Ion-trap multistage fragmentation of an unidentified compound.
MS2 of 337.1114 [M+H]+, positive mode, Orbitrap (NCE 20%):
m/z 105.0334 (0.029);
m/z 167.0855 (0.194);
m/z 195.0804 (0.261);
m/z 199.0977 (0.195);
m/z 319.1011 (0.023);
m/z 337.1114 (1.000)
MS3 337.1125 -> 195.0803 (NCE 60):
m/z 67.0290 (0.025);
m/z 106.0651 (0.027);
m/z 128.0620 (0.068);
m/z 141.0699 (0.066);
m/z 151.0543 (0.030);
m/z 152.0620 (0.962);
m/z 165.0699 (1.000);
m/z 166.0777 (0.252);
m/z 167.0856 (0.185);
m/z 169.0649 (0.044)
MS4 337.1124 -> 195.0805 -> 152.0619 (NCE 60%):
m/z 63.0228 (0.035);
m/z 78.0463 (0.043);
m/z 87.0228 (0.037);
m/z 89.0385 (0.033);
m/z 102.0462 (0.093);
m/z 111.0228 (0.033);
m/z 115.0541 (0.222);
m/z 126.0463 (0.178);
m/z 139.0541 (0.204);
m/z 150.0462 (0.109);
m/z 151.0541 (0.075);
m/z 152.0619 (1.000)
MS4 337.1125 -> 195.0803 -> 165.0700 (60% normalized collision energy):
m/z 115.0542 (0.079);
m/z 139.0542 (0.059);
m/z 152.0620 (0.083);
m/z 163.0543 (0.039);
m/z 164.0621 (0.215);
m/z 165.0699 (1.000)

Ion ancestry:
C18H17N4OS+ -(C4H6N4S)-> C14H11O+ -(C2H3O)-> C12H8+
C18H17N4OS+ -(C4H6N4S)-> C14H11O+ -(CH2O)-> C13H9+
Suggest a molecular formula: C18H16N4OS. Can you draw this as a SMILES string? Nc1cc(N)nc(SC(C(=O)c2ccccc2)c2ccccc2)n1.
